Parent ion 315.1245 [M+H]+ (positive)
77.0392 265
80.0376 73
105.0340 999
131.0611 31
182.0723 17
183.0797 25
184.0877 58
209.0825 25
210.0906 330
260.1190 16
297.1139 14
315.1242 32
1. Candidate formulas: C13H19ClF4N2 (-0.2 ppm), C19H14N4O (+1.5 ppm), C8H22N6O3S2 (-7.2 ppm), C10H22N2O7S (+7.8 ppm), C16H18N4OS (-9.3 ppm); 47 CHNOPSFCl formulas within 10 ppm
2. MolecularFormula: C19H14N4O
3. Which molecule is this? N-{2-phenylimidazo[1,2-a]pyrimidin-3-yl}benzamide
4. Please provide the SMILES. O=C(Nc1c(-c2ccccc2)nc2ncccn12)c1ccccc1
5. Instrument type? Bruker timsTOF Pro 2
6. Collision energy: 40 eV
7. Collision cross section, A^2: 174.7
